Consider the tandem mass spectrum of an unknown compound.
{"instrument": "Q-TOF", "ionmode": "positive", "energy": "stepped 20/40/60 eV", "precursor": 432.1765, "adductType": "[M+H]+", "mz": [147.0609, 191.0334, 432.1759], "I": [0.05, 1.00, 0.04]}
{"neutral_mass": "431.1679", "fragments": "191.0334 C11H8FS+", "formula": "C22H26FN3O3S", "groups": "amide; tertiary amine; benzene ring; piperazine; thiophene; aryl fluoride", "name": "N-[(4-fluorophenyl)(thiophen-2-yl)methyl]-2-[4-(oxolane-2-carbonyl)piperazin-1-yl]acetamide", "smiles": "O=C(CN1CCN(C(=O)C2CCCO2)CC1)NC(c1ccc(F)cc1)c1cccs1"}
